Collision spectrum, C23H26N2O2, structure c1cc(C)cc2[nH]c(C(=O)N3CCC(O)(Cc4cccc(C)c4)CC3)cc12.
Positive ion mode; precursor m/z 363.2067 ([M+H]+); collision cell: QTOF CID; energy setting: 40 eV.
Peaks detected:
103.055 63
105.070 41
129.071 32
130.066 100
142.077 23
143.086 128
144.083 66
146.098 20
156.093 33
157.102 28
158.061 999
169.102 43
171.117 45
172.115 27
186.129 26
188.144 110
CCS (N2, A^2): 198.0
